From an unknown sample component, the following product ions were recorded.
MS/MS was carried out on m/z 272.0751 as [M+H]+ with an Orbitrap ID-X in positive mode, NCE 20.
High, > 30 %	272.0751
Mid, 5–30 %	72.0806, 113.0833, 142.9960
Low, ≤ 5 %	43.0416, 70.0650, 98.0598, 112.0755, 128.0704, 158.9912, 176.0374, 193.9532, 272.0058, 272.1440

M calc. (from [M+H]+): 272.0751 - 1.0073 = 271.0678 Da
Candidate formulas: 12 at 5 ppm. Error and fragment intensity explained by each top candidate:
C12H14FNO3S -0.1 ppm, 99%
C7H15ClFN5OS +3.1 ppm, 75%
C6H15FN5O2PS +3.7 ppm, 99%
C9H15F2NO4S -4.3 ppm, 75%
Rather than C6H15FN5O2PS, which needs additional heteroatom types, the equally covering C12H14FNO3S is selected (-0.1 ppm, RDBE 6).
Explained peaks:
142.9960 C6H4FOS+, loss of C6H11NO2
113.0833 C6H11NO+, loss of C6H4FO2S
72.0806 C4H10N+, loss of C8H5FO3S
Structural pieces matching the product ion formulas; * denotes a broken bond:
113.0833 *CC(=O)N1CCCC1
72.0806 *N1CCCC1
Final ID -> O=C(CS(=O)(=O)c1ccc(F)cc1)N1CCCC1 | C12H14FNO3S
